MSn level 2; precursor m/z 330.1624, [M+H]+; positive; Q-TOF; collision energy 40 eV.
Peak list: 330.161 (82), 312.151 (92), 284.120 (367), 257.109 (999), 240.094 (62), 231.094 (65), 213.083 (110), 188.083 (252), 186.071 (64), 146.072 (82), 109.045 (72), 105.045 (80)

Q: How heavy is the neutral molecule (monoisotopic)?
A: 329.1540
Q: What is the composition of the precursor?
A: C18H21FN3O2+
Q: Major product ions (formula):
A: 284.120 C16H15FN3O+; 257.109 C15H14FN2O+; 213.083 C13H10FN2+
Q: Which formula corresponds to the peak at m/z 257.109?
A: C15H14FN2O+
Q: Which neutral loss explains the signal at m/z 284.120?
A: C2H6O
Q: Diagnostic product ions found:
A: 109.045 = fluorobenzyl
Q: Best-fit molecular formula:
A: C18H20FN3O2
Q: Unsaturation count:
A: 10
Q: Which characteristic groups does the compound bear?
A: amide, aniline nitrogen, benzene ring, pyridine, morpholine, aryl fluoride
Q: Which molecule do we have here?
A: N-ethyl-4-[2-(4-fluorophenyl)morpholin-4-yl]pyridine-2-carboxamide
Q: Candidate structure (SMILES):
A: CCNC(=O)c1cc(N2CCOC(c3ccc(F)cc3)C2)ccn1
